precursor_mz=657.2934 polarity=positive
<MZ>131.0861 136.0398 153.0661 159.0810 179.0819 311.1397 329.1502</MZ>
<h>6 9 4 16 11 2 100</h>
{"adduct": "[2M+H]+", "formula": "C18H20N2O4", "fragments": "329.1502 C18H21N2O4+; 179.0819 C9H11N2O2+; 159.0810 C11H11O+; 153.0661 C7H9N2O2+; 136.0398 C7H6NO2+; 131.0861 C10H11+", "smiles": "CC(NC(=O)c1ccn(C)c(=O)c1)C(Cc1ccccc1)C(=O)O", "instrument": "Bruker timsTOF Pro 2", "collision_energy": "20/40/60 eV combined", "ccs": "237.2"}
